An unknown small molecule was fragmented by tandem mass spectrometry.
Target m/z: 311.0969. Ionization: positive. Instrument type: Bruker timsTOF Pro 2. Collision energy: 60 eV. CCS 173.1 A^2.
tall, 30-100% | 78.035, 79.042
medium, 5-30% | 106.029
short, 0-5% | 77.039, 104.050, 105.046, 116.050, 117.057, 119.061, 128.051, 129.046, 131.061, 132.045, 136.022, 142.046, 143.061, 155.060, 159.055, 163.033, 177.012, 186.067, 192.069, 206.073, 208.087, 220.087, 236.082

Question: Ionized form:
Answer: [M+H]+
Question: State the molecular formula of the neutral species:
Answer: C16H14N4OS
Question: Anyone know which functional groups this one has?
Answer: amide, thioether, benzene ring, pyridine, pyrazole
Question: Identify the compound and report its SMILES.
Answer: CSc1cnn(-c2ccccc2)c1NC(=O)c1cccnc1
